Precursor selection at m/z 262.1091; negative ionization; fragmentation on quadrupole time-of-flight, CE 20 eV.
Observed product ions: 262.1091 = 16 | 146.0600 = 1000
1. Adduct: [M-H]-
2. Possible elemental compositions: C7H17N7O2S (-0.3 ppm), C7H14F5N5 (-2.1 ppm), C15H13N5 (-2.7 ppm), C12H14FN5O (-7.1 ppm), C7H14FN7O3 (+8.2 ppm); 15 CHNOPSFCl formulas within 10 ppm
3. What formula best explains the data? C15H13N5
4. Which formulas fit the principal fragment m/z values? 146.0600 C7H6N4-
5. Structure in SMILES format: n1[nH]c2ncc(NCc3ccc(C#N)cc3)cc2c1C
6. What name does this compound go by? 4-[({3-methyl-1H-pyrazolo[3,4-b]pyridin-5-yl}amino)methyl]benzonitrile
